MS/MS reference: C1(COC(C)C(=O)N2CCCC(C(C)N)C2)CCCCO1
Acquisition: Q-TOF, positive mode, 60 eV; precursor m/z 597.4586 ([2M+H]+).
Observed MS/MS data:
* 299.234|1.00 C16H31N2O3+
* 143.107|0.11 C8H15O2+
* 112.113|0.11 C7H14N+
* 99.081|0.11 C6H11O+
* 201.160|0.06 C10H21N2O2+
* 183.150|0.04 C10H19N2O+
* 81.070|0.04 C6H9+
* 184.134|0.03 C10H18NO2+
* 129.139|0.03 C7H17N2+
* 155.155|0.03 C9H19N2+
* 281.224|0.02 C16H29N2O2+
* 282.207|0.02 C16H28NO3+
